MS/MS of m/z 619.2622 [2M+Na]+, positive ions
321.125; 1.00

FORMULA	C14H22N2O3S
RDBE	5
INSTRUMENT	Bruker timsTOF Pro 2
COLLISION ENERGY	stepped 20/40/60 eV
CCS	236.7
